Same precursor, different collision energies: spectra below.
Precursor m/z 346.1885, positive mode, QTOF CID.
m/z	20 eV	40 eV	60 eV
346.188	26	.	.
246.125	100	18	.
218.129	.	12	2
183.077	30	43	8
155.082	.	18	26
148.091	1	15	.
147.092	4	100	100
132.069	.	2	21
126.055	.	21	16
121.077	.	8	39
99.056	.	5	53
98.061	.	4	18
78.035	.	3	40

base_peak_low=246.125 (C13H16N3O2+); base_peak_high=147.092 (C9H11N2+)
ADDUCT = [M+H]+
FRAGMENTS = 246.125 C13H16N3O2+; 218.129 C12H16N3O+; 183.077 C8H11N2O3+; 155.082 C7H11N2O2+; 147.092 C9H11N2+; 132.069 C8H8N2+; 126.055 C6H8NO2+; 121.077 C7H9N2+
FORMULA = C17H23N5O3
SMILES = O=C1CN(C(=O)CCC(=O)N2CCN(c3ccccn3)CC2)CCN1
